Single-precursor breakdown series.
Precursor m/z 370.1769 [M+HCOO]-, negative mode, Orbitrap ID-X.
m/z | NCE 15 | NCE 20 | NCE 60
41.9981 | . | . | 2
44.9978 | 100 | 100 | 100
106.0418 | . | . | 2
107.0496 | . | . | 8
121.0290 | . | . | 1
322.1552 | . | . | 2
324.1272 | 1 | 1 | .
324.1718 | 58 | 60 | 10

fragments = 324.1718 C19H22N3O2-
formula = C19H23N3O2
smiles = Cc1ccc(O)cc1C(=O)N1CCCC2c3ncn(C)c3CCC21
